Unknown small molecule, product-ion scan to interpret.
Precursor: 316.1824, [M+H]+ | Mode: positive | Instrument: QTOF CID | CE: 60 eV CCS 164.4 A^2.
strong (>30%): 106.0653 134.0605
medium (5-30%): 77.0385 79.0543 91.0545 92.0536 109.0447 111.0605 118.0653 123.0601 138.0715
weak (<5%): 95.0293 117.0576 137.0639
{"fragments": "134.0605 C8H8NO+; 123.0601 C8H8F+; 118.0653 C8H8N+; 111.0605 C7H8F+; 109.0447 C7H6F+; 106.0653 C7H8N+; 91.0545 C7H7+; 77.0385 C6H5+", "diagnostic_ions": "109.0447 = fluorobenzyl; 91.0545 = benzyl/tropylium; 77.0385 = phenyl", "formula": "C18H22FN3O", "rdbe": "9", "smiles": "Cc1ccc(CC(=O)NCc2ccc(CN(C)C)c(F)c2)cn1"}
